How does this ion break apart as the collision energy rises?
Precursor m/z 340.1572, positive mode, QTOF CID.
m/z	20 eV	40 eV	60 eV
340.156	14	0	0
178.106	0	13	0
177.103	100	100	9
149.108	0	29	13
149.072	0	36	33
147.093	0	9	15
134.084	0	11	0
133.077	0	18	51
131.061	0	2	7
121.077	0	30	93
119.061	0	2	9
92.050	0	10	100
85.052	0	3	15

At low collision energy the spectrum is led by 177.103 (C10H13N2O+); at high energy, 92.050 (C6H6N+) takes over.
How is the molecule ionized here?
[M+H]+
Identify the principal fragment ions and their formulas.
177.103 C10H13N2O+, 149.072 C8H9N2O+, 92.050 C6H6N+
What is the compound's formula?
C18H18FN5O
Propose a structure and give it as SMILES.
Fc1cccc2c(NCc3cccnc3N3CCOCC3)ncnc12
